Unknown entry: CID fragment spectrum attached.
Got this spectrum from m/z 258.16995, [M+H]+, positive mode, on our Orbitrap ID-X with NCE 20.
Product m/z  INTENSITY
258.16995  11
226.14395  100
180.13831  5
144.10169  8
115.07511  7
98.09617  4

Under [M+H]+, neutral M equals 258.16995 - 1.0073 = 257.1627 Da.
There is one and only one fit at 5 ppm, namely C13H23NO4 (error -0.1 ppm, RDBE 3).
Subformula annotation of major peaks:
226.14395 C12H20NO3+, loss of methanol (CH4O)
180.13831 C11H18NO+, loss of C2H6O3
144.10169 C7H14NO2+, loss of C6H10O2
115.07511 C6H11O2+, loss of C7H13NO2
98.09617 C6H12N+, loss of C7H12O4
Match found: C13H23NO4 / COC(C)CCC(=O)N1CCCC(C)(C(=O)O)C1
